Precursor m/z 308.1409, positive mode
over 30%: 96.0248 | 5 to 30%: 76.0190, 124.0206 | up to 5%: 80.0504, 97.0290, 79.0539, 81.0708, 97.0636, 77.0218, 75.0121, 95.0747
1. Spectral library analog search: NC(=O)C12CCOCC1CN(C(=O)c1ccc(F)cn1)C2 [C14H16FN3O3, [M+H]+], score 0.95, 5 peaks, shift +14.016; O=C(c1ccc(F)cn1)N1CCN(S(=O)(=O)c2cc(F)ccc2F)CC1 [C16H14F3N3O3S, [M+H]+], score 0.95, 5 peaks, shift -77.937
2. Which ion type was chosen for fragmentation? [M+H]+
3. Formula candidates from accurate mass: C17H22ClNO2 (-0.9 ppm), C15H18FN3O3 (+1.3 ppm), C11H17N9S (+2.8 ppm); 31 CHNOPSFCl formulas within 10 ppm
4. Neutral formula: C15H18FN3O3
5. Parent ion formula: C15H19FN3O3+
6. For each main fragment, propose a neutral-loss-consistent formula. 124.0206 C6H3FNO+, 96.0248 C5H3FN+
7. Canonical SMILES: O1CCC2(C(=O)NC)CN(C(=O)c3ccc(F)cn3)CC2C1
8. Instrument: Bruker timsTOF Pro 2
9. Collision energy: 60 eV
10. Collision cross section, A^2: 167.1
